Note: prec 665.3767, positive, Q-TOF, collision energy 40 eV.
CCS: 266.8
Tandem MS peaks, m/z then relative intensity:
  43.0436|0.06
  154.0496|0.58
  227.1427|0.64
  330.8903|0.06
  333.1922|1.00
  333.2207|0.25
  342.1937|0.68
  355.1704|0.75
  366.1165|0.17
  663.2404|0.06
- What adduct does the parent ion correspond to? [2M+H]+
- Formula: C17H24N4O3
- Structure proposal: O=C(CCN1C(=O)CCC1=O)Nc1cc(CC2CCCCC2)n[nH]1
